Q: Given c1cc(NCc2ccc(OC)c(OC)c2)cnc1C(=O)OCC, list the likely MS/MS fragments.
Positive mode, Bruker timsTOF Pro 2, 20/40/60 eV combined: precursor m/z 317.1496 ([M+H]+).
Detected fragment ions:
Mass	Int.	annotation
90.046	3	C7H6+
91.054	3	C7H7+
106.041	2	C7H6O+
107.049	15	C7H7O+
135.045	4	C8H7O2+
136.052	2	C8H8O2+
151.076	100	C9H11O2+
271.108	31	C15H15N2O3+
317.150	3	C17H21N2O4+
